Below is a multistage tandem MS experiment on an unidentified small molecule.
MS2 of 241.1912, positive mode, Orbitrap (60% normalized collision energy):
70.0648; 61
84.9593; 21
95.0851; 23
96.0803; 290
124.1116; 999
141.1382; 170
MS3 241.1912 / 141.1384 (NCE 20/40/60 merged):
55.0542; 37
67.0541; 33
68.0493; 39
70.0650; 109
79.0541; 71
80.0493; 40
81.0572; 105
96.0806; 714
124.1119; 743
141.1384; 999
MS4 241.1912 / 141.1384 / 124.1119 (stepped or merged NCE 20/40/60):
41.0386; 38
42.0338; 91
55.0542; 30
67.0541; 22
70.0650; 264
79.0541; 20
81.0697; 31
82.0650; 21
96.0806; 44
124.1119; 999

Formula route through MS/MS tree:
C13H25N2O2+, minus C5H8O2 gives C8H17N2+, minus H3N gives C8H14N+
{"adduct": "[M+H]+", "formula": "C13H24N2O2", "smiles": "N1CCCC2(CCCN2C(=O)OC(C)(C)C)C1"}
